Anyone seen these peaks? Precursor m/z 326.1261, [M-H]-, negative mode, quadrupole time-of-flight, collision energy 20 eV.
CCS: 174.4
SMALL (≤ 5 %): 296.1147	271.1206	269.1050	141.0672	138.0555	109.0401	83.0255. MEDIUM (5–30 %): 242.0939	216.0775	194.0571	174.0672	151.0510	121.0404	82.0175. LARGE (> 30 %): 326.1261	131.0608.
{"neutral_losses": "CH2O (formaldehyde) to 296.1147", "formula": "C16H17N5O3", "smiles": "Cc1ccn2ncc(C(=O)NC3COCC3Oc3cn[nH]c3)c2c1"}
